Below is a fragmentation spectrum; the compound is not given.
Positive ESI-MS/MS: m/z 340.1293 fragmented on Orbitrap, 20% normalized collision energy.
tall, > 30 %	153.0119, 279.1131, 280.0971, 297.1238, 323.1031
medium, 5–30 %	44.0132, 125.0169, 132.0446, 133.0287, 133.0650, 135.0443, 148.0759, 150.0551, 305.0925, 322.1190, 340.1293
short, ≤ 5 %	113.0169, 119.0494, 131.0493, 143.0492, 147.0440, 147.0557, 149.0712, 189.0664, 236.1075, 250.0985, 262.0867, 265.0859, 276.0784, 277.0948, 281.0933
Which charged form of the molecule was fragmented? [M+H]+. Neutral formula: C18H17N3O4. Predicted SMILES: COc1ccc(C(CC2OC(=O)c3ccccc32)=NNC(N)=O)cc1.
